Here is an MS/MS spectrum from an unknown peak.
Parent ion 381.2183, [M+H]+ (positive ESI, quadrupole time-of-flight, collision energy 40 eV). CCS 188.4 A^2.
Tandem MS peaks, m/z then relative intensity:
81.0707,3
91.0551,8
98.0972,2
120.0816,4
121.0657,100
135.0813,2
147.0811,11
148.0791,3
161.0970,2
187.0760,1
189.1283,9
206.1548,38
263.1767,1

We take [M+H]+, so the intact neutral weighs 381.2183 - 1.0073 = 380.2110 Da.
Even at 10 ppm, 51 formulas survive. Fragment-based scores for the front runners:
C16H28N8OS +0.9 ppm, 100%
C23H28N2O3 +2.7 ppm, 98%
C20H32N2O3S -6.2 ppm, 100%
Tie-break: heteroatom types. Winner C23H28N2O3 (+2.7 ppm, RDBE 11); runner-up C16H28N8OS needs more element kinds.
Formulas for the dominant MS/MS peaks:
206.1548 C13H20NO+, loss of C10H9NO2
189.1283 C13H17O+, loss of C10H12N2O2
147.0811 C10H11O+, loss of C13H18N2O2
121.0657 C8H9O+, loss of C15H20N2O2
120.0816 C8H10N+, loss of C15H19NO3
91.0551 C7H7+, loss of C16H22N2O3; benzyl/tropylium
81.0707 C6H9+, loss of C17H20N2O3
Identified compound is N-{2-[2-(4-methoxyphenyl)azepan-1-yl]-2-oxoethyl}-2-phenylacetamide; C23H28N2O3; COc1ccc(C2CCCCCN2C(=O)CNC(=O)Cc2ccccc2)cc1
